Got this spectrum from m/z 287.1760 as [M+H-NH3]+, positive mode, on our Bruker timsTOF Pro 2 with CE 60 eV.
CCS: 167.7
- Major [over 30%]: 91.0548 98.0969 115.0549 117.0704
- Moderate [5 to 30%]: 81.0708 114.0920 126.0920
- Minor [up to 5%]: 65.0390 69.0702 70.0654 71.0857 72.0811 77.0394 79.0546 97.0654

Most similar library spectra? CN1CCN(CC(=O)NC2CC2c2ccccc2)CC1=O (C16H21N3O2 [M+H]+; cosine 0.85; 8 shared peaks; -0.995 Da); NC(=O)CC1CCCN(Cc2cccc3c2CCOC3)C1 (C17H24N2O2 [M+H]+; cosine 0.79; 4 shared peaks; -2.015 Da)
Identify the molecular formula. C17H25N3O2
Q: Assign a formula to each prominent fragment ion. 117.0704 C9H9+, 115.0549 C9H7+, 91.0548 C7H7+
Top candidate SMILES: CC1CCC(C(N)=O)CN1C(=O)CCC(N)c1ccccc1
What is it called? 1-(4-amino-4-phenylbutanoyl)-6-methylpiperidine-3-carboxamide
